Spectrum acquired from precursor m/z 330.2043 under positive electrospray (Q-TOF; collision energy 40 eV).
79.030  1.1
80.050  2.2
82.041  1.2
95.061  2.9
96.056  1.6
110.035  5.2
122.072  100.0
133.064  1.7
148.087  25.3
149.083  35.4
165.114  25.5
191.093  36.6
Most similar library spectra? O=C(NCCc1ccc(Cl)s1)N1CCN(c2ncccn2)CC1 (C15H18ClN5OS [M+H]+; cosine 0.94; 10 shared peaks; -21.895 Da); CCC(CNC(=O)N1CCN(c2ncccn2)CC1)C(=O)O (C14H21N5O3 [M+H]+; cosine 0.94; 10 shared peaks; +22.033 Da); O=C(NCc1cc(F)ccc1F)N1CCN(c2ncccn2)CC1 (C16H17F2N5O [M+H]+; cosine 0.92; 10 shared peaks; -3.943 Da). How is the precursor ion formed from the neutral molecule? [M+H]+. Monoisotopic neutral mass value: 329.1964. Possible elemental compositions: C13H24FN7O2 (-1.6 ppm), C16H23N7O (+1.9 ppm), C11H29FN5O3P (-6.6 ppm), C12H29ClFN5O2 (-7.2 ppm), C9H28N7O4P (+9.1 ppm); 23 CHNOPSFCl formulas within 10 ppm. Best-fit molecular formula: C16H23N7O. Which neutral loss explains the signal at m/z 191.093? C7H13N3. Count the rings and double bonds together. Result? 9. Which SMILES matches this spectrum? O=C(Nc1cnn(C(C)(C)C)c1)N1CCN(c2ncccn2)CC1. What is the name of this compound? N-(1-tert-butyl-1H-pyrazol-4-yl)-4-(pyrimidin-2-yl)piperazine-1-carboxamide.
